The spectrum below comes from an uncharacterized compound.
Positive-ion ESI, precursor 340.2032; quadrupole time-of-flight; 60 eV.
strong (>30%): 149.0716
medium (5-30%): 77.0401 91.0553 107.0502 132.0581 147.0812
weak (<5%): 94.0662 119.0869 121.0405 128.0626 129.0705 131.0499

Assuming [M+H]+, subtracting the adduct gives 340.2032 - 1.0073 = 339.1959 Da for the neutral.
A 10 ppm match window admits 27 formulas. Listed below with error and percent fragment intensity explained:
C17H26FN3O3 +0.3 ppm, 100%
C20H25N3O2 +3.7 ppm, 100%
C15H26ClN7 +6.2 ppm, 100%
C17H29N3O2S -6.3 ppm, 100%
C13H22FN9O +8.2 ppm, 100%
Equal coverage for C20H25N3O2 and C15H26ClN7 in the MS/MS; the formula we report is C20H25N3O2 (+3.7 ppm, RDBE 10).
Fragment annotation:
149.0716 C8H9N2O+, loss of C12H17NO
147.0812 C10H11O+, loss of C10H15N3O
132.0581 C7H6N3+, loss of C13H20O2
121.0405 C6H5N2O+, loss of C14H21NO
107.0502 C7H7O+, loss of C13H19N3O
91.0553 C7H7+, loss of C13H19N3O2; benzyl/tropylium
77.0401 C6H5+, loss of C14H21N3O2; phenyl
The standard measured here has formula C20H25N3O2 and structure CCOc1ccc(C2CCCN2C(=O)c2[nH]nc3c2CCCC3)cc1.
A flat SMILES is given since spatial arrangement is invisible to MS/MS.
